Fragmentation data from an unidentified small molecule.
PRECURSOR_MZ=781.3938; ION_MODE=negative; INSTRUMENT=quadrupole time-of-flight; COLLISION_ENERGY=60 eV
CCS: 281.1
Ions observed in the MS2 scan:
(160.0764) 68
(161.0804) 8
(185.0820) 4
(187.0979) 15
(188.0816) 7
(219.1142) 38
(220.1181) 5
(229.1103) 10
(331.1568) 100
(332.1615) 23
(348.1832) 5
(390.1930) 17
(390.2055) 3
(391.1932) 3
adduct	[2M-H]-
neutral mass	391.2008
precursor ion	C44H49N10O4-
fragments	390.1930 C22H24N5O2-, 348.1832 C20H22N5O-, 331.1568 C20H19N4O-, 229.1103 C12H13N4O-, 219.1142 C12H15N2O2-, 160.0764 C10H10NO-
formula	C22H25N5O2
rdbe	13
groups	amide, benzene ring
smiles	CC(=O)NC(CC(=O)NC(c1ccccc1)c1n[nH]c(C)n1)c1ccc(C)cc1
name	3-acetamido-N-[(5-methyl-1H-1,2,4-triazol-3-yl)(phenyl)methyl]-3-(4-methylphenyl)propanamide
